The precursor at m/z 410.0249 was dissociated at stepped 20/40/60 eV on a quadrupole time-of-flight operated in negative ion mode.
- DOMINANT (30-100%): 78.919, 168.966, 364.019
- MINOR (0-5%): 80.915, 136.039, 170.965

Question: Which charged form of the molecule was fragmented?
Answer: [M+HCOO]-
Question: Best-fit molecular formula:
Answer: C16H16BrNO4
Question: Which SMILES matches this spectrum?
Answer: COC(=O)c1cc(CNC(=O)Cc2ccc(Br)cc2)oc1C
